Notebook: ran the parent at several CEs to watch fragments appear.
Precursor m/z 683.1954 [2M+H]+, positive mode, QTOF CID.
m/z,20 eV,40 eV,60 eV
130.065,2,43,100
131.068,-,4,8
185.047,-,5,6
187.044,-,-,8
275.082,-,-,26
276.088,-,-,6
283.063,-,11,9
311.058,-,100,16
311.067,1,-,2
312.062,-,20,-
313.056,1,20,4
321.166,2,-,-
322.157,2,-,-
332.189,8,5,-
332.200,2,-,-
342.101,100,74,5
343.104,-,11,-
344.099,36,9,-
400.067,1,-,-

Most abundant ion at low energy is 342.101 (C18H17ClN3O2+); at high energy it is 130.065 (C9H8N+).
Write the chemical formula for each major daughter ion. 342.101 C18H17ClN3O2+; 311.058 C17H12ClN2O2+; 283.063 C16H12ClN2O+; 130.065 C9H8N+
Identify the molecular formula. C18H16ClN3O2
Please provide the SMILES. CNC(=O)c1ccc(Cl)c(NC(=O)Cc2c[nH]c3ccccc23)c1
Name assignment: 4-chloro-3-[2-(1H-indol-3-yl)acetamido]-N-methylbenzamide
